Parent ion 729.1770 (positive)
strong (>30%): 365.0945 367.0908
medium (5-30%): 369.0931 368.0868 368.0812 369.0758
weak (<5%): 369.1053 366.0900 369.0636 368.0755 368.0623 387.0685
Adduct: [2M+H]+
Formula: C17H18Cl2N4O
Instrument: Bruker timsTOF Pro 2
Collision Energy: 20 eV
Ccs: 252.5
